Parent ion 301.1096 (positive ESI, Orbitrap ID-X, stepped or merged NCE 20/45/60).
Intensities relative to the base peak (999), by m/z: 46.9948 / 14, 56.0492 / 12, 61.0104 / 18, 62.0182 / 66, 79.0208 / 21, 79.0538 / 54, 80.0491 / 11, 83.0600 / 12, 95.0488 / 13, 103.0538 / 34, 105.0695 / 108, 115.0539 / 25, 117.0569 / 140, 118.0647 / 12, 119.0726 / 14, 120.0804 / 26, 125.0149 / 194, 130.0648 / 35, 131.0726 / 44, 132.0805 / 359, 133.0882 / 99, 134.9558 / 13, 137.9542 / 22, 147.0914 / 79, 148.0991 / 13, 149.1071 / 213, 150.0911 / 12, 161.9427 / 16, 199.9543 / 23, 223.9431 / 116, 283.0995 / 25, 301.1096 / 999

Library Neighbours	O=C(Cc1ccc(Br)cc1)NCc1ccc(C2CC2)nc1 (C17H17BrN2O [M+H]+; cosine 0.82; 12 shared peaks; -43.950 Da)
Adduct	[M+H]+
Candidate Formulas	C16H17N2O2P (-1.5 ppm), C8H13FN10S (-2.1 ppm), C17H17ClN2O (-2.1 ppm), C14H20O5S (-2.7 ppm), C10H16F4N4S (-2.9 ppm); 19 CHNOPSFCl formulas within 5 ppm
Formula	C17H17ClN2O
Fragments	149.1071 C9H13N2+; 147.0914 C9H11N2+; 133.0882 C9H11N+; 132.0805 C9H10N+; 131.0726 C9H9N+; 125.0149 C7H6Cl+; 117.0569 C8H7N+; 79.0538 C6H7+
Diagnostic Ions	125.0149 = chlorobenzyl
Smiles	O=C(Cc1ccc(Cl)cc1)NCc1cncc(C2CC2)c1
